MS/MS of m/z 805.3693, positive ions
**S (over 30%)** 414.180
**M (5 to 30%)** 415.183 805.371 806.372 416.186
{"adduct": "[2M+Na]+", "formula": "C23H25N3O3", "precursor_ion": "C46H50N6NaO6+", "rdbe": "13", "instrument": "Bruker timsTOF Pro 2", "collision_energy": "20 eV", "ccs": "272.9"}
